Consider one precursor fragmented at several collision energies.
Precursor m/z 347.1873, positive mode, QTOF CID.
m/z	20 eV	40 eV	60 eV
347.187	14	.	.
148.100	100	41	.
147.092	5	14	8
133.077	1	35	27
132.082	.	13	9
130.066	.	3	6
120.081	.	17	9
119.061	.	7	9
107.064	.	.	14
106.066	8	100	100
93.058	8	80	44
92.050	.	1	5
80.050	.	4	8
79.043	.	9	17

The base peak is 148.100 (C9H12N2+) when the collision energy is low and 106.066 (C7H8N+) when it is high.
Adduct: [M+H]+
Note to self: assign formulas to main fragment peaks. 148.100 C9H12N2+, 147.092 C9H11N2+, 133.077 C8H9N2+, 132.082 C9H10N+, 120.081 C8H10N+, 106.066 C7H8N+, 93.058 C6H7N+, 79.043 C5H5N+
Deduce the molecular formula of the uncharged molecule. C21H22N4O
Name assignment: 4-(3-{cyclopropyl[(pyridin-4-yl)methyl]amino}-2-oxopiperidin-1-yl)benzonitrile
Propose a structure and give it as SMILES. N#Cc1ccc(N2CCCC(N(Cc3ccncc3)C3CC3)C2=O)cc1
